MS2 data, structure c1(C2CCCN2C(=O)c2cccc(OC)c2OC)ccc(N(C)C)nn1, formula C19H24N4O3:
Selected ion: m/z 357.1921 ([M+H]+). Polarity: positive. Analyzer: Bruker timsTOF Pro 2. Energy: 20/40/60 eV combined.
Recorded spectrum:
ABUNDANT, > 30 %: 165.055 [C9H9O3+]; 176.119 [C10H14N3+]; 357.193 [C19H25N4O3+]
LESS ABUNDANT, 5–30 %: 77.039 [C6H5+]; 121.029 [C7H5O2+]; 122.037; 133.077 [C8H9N2+]; 150.032; 161.096; 174.103 [C10H12N3+]
LOW ABUNDANCE, ≤ 5 %: 79.055 [C6H7+]; 106.066 [C7H8N+]; 118.053 [C7H6N2+]; 131.061 [C8H7N2+]; 160.087 [C9H10N3+]
